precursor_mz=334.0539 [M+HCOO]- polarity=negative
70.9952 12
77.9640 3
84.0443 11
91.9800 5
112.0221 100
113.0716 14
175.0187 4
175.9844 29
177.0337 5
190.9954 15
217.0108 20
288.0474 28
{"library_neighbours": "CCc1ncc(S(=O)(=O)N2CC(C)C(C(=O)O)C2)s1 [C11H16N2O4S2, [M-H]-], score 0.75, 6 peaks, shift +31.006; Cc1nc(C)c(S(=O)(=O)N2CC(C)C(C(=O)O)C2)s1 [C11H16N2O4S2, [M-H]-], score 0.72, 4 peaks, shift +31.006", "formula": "C10H15N3O3S2", "fragments": "288.0474 C10H14N3O3S2-, 217.0108 C7H9N2O2S2-, 190.9954 C5H7N2O2S2-, 175.9844 C5H6NO2S2-, 112.0221 C5H6NS-", "rdbe": "5", "smiles": "CC(=O)NC1CN(S(=O)(=O)c2sc(C)nc2C)C1", "name": "N-{1-[(2,4-dimethyl-1,3-thiazol-5-yl)sulfonyl]azetidin-3-yl}acetamide", "instrument": "Bruker timsTOF Pro 2", "collision_energy": "40 eV", "ccs": "167.1"}
